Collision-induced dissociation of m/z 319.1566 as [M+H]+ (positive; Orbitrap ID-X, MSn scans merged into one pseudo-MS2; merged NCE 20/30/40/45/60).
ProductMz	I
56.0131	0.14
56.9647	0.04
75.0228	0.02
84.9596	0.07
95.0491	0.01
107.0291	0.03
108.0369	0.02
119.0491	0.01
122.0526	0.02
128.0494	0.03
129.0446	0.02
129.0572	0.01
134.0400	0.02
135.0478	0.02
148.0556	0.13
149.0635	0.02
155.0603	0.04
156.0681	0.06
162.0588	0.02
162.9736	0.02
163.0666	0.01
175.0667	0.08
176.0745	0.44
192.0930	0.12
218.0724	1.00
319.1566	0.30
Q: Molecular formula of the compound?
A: C16H19FN4O2
Q: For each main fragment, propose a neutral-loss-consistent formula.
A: 218.0724 C11H9FN3O+, 192.0930 C10H11FN3+, 176.0745 C10H9FN2+, 175.0667 C10H8FN2+, 56.0131 C2H2NO+
Q: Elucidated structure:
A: c1(F)cc(CNC(=O)NC2(C)CCOC2)ccc1-n1ccnc1
